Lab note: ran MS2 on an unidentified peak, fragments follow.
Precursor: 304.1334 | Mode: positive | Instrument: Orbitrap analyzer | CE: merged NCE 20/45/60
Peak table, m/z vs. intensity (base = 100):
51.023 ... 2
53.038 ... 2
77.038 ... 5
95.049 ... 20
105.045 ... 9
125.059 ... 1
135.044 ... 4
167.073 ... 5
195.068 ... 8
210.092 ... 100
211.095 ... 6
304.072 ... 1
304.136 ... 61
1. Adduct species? [M+H]+
2. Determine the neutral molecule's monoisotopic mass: 303.1259
3. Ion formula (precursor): C20H18NO2+
4. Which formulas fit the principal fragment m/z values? 210.092 C14H12NO+; 195.068 C13H9NO+; 167.073 C12H9N+; 95.049 C6H7O+; 77.038 C6H5+
5. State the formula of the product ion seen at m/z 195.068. C13H9NO+
6. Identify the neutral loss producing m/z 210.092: C6H6O
7. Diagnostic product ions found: 77.038 = phenyl
8. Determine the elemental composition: C20H17NO2
9. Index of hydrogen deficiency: 13
10. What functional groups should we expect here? methoxy; benzene ring
11. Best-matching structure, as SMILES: COc1ccc(C(=Nc2ccccc2)Oc2ccccc2)cc1
